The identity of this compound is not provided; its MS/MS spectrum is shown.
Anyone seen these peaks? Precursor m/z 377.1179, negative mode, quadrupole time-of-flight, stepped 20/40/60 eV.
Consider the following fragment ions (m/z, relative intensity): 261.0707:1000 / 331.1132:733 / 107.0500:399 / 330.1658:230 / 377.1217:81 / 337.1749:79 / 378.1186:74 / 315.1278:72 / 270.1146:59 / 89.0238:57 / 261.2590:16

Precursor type [M+HCOO]-; M(neutral) = 377.1179 - 44.9982 = 332.1197 Da.
Candidates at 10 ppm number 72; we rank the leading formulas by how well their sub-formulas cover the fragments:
C15H14F2N6O -0.1 ppm, 85%
C17H20N2O3S +0.7 ppm, 85%
C7H16ClF3N10 -0.9 ppm, 85%
No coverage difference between C17H20N2O3S and C15H14F2N6O was observed; formula = C17H20N2O3S (+0.7 ppm, RDBE 9).
Taking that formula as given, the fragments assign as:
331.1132 C17H19N2O3S-, loss of formic acid from the adduct (CH2O2)
261.0707 C13H13N2O2S-, loss of C5H8O3
107.0500 C7H7O-, loss of C11H14N2O4S
Explained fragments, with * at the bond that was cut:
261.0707 *NC(=O)Cc1csc(COc2ccc(C)cc2)n1
107.0500 *Oc1ccc(C)cc1
Solution: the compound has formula C17H20N2O3S and SMILES Cc1ccc(OCc2nc(CC(=O)NC3CC(O)C3)cs2)cc1.
